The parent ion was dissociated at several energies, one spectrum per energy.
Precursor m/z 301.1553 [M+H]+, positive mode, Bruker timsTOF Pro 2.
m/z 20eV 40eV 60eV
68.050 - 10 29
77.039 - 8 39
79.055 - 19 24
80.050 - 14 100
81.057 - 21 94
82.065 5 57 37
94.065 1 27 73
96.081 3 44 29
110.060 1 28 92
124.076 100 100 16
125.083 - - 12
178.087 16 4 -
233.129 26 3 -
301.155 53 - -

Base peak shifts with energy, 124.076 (C7H10NO+) first, then 80.050 (C5H6N+) at the top of the ramp.
{"formula": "C17H20N2O3", "smiles": "C1CC1C(=O)Nc1cccc(OCc2ncc(C(C)C)o2)c1"}
